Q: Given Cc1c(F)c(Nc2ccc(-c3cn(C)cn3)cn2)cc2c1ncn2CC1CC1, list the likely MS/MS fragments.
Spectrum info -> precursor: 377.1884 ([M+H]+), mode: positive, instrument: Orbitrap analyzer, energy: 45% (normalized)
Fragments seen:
strong (>30%): 173.0823 [C9H9N4+] 302.1276 [C17H14N6+] 303.1353 [C17H15N6+] 315.1354 [C18H15N6+] 323.1414 [C17H16FN6+] 357.1818 [C21H21N6+] 377.1880 [C21H22FN6+]
medium (5-30%): 55.0542 [C4H7+] 146.0713 [C8H8N3+] 307.1103 [C16H12FN6+] 316.1432 [C18H16N6+] 335.1413 [C18H16FN6+]
